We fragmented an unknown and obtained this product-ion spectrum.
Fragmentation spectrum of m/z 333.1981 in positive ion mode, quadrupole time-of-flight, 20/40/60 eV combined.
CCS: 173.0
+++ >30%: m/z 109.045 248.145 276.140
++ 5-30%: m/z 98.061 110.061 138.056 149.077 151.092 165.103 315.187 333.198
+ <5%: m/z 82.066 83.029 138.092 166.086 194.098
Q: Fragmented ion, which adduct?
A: [M+H]+
Q: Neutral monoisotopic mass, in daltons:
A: 332.1900
Q: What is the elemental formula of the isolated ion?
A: C19H26FN2O2+
Q: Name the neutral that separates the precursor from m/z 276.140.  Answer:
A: C3H7N
Q: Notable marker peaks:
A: 109.045 = fluorobenzyl
Q: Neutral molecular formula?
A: C19H25FN2O2
Q: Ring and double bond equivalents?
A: 8
Q: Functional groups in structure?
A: amide; benzene ring; aryl fluoride
Q: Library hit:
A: N1-cyclopropyl-N'1-[4-(3-fluorophenyl)butan-2-yl]cyclobutane-1,1-dicarboxamide
Q: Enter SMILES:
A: CC(CCc1cccc(F)c1)NC(=O)C1(C(=O)NC2CC2)CCC1
